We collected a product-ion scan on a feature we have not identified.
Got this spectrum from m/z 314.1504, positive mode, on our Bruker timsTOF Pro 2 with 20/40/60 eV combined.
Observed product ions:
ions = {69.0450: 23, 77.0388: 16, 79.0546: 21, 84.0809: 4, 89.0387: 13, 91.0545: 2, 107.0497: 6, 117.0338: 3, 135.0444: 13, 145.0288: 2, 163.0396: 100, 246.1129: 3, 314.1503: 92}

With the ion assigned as [M+H]+, the free molecule has mass 314.1504 - 1.0073 = 313.1431.
Entry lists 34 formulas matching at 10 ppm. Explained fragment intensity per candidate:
C10H19N9OS -0.7 ppm, 100%
C17H19N3O3 +1.5 ppm, 100%
C12H20ClN7O +4.3 ppm, 100%
C11H20N7O2P +4.8 ppm, 100%
C10H16FN9O2 +6.5 ppm, 100%
Coverage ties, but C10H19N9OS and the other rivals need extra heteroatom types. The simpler C17H19N3O3 is right (+1.5 ppm; RDBE 10).
My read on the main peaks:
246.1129 C14H16NO3+, loss of C3H4N2
163.0396 C9H7O3+, loss of C8H13N3
135.0444 C8H7O2+, loss of C9H13N3O
107.0497 C7H7O+, loss of C10H13N3O2
89.0387 C7H5+, loss of C10H15N3O3
84.0809 C5H10N+, loss of C12H10N2O3
79.0546 C6H7+, loss of C11H13N3O3
77.0388 C6H5+, loss of C11H15N3O3; phenyl
69.0450 C3H5N2+, loss of C14H15NO3
Fragments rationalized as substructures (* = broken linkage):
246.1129 *C1CCCC1NC(=O)c1ccc(CC(=O)O)cc1
163.0396 *C(=O)c1ccc(CC(=O)O)cc1
135.0444 *c1ccc(CC(=O)O)cc1
107.0497 *C(=O)c1ccc(*)cc1
Final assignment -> rac-2-(4-{[(1R,2S)-2-(1H-imidazol-1-yl)cyclopentyl]carbamoyl}phenyl)acetic acid, C17H19N3O3, O=C(O)Cc1ccc(C(=O)NC2CCCC2n2ccnc2)cc1
